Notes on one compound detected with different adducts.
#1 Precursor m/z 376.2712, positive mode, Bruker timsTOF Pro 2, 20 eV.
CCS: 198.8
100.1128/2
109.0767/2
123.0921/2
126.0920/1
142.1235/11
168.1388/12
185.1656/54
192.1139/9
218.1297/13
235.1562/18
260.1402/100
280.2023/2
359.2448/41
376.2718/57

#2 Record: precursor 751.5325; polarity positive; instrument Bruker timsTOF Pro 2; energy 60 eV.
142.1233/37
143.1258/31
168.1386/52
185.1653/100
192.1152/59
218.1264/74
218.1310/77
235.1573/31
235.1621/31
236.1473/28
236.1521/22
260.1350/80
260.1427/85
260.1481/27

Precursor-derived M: 375.2639 from 376.2712 as [M+H]+; 375.2626 from 751.5325 as [2M+H]+.
Candidate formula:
C20H33N5O2
Propose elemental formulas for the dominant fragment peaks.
from the [2M+H]+ precursor, 236.1521 C11H18N5O+, 235.1573 C12H19N4O+, 185.1653 C10H21N2O+, 168.1386 C10H18NO+, 142.1233 C8H16NO+
What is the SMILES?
CCn1cc(C2NC(=O)CCC2NC(C)CC(=O)N2CCCCCC2)cn1
